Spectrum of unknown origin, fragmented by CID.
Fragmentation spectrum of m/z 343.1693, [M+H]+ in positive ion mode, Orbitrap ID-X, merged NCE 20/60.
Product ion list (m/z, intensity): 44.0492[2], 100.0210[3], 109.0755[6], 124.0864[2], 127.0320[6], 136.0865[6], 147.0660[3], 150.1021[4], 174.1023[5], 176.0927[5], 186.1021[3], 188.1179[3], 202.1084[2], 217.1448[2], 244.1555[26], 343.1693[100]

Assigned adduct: [M+H]+. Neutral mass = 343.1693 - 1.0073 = 342.1620 Da.
Within 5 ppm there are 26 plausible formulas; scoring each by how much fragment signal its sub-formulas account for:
C15H24FN4O2P -0.2 ppm, 87%
C14H20F2N6O2 +1.3 ppm, 89%
C17H22N6S -1.9 ppm, 100%
C17H19FN6O +4.6 ppm, 89%
Most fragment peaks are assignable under C17H22N6S, so it is kept (-1.9 ppm, RDBE 10).
Annotated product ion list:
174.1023 C10H12N3+, loss of C7H11N3S
150.1021 C8H12N3+, loss of C9H11N3S
136.0865 C7H10N3+, loss of C10H13N3S
127.0320 C5H7N2S+, loss of C12H16N4
109.0755 C6H9N2+, loss of C11H14N4S
Annotated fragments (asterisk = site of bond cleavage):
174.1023 *C1CN(c2ncnc(C)c2C)CC1*
150.1021 *CN(C*)c1ncnc(C)c1C
127.0320 *c1nc(C2CC2)ns1
109.0755 *c1ncnc(C)c1C
The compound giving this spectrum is 4-[5-(3-cyclopropyl-1,2,4-thiadiazol-5-yl)-octahydropyrrolo[3,4-c]pyrrol-2-yl]-5,6-dimethylpyrimidine, C17H22N6S, SMILES Cc1ncnc(N2CC3CN(c4nc(C5CC5)ns4)CC3C2)c1C.
